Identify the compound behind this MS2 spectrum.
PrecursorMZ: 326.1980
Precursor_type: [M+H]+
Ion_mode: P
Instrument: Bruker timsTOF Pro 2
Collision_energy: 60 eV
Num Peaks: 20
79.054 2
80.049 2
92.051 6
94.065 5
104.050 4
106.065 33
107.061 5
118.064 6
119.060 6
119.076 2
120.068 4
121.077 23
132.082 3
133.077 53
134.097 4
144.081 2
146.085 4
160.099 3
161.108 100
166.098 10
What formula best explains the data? C18H23N5O
Can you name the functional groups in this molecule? amide, aniline nitrogen, pyridine, pyrrolidine, imidazole
Q: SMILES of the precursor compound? O=C(NCc1ccc(N2CCCC2)nc1)C1CCn2cncc2C1
Compound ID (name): N-{[6-(pyrrolidin-1-yl)pyridin-3-yl]methyl}-5H,6H,7H,8H-imidazo[1,5-a]pyridine-7-carboxamide
